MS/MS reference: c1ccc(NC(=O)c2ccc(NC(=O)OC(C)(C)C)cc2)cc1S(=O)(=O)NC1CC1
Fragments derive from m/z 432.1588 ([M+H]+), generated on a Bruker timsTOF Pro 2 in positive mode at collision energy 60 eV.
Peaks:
90.035 9 C6H4N+
92.051 19
118.031 3
120.044 69 C7H6NO+
129.073 3
131.085 6
146.024 74 C8H4NO2+
149.110 4
164.035 100 C8H6NO3+
184.071 4
185.072 3
229.062 3
Ion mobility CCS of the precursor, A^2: 237.6
